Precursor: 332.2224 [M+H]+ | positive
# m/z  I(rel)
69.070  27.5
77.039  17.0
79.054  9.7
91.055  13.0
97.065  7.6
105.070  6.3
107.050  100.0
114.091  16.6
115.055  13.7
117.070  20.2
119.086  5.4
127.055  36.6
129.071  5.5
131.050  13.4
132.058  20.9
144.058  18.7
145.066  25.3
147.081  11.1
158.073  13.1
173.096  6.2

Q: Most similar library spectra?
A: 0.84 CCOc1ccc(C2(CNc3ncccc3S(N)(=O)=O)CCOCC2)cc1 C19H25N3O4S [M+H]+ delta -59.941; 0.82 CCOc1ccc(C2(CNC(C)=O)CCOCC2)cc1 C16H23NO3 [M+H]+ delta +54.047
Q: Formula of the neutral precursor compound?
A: C20H29NO3
Q: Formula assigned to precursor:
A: C20H30NO3+
Q: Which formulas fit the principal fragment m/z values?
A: 145.066 C10H9O+; 132.058 C9H8O+; 127.055 C10H7+; 107.050 C7H7O+; 69.070 C5H9+
Q: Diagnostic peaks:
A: 77.039 = phenyl
Q: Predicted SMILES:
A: C(C)Oc1ccc(C2(CNC(=O)C3CCCC3)CCOCC2)cc1
Q: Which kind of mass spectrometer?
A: Bruker timsTOF Pro 2
Q: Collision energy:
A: 60 eV
Q: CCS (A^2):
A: 185.7
